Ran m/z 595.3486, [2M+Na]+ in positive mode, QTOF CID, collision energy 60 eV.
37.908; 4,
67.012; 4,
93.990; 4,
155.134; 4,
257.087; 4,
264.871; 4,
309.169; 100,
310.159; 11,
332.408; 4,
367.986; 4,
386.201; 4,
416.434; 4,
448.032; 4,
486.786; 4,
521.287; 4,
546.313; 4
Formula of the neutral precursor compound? C16H22N4O. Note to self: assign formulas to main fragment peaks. 309.169 C16H22N4NaO+. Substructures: amide; piperidine. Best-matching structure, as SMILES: O=C(NC1CCN(c2cccnn2)CC1)C1CC1C1CC1.
